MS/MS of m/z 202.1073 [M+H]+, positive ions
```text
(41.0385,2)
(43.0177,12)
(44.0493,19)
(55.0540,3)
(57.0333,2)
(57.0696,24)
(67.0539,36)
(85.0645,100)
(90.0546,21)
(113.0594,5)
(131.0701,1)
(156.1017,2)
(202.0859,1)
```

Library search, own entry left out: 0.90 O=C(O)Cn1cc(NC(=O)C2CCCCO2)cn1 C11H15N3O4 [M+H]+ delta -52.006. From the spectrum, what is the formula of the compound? C9H15NO4. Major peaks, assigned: 113.0594 C6H9O2+, 90.0546 C3H8NO2+, 85.0645 C5H9O+, 67.0539 C5H7+, 57.0696 C4H9+, 44.0493 C2H6N+, 43.0177 C2H3O+. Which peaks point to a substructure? 57.0696 = butyl cation. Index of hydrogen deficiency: 3. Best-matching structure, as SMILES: O1CCC(C(=O)NC(C)C(=O)O)CC1. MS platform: Orbitrap ID-X. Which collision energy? 30% (normalized).
